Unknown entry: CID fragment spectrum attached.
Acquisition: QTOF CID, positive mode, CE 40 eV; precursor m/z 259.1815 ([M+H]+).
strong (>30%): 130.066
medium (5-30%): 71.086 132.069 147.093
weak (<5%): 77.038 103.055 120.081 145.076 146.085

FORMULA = C16H22N2O
SMILES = CCC(C)(C)CC(=O)Nc1c(C)[nH]c2ccccc12
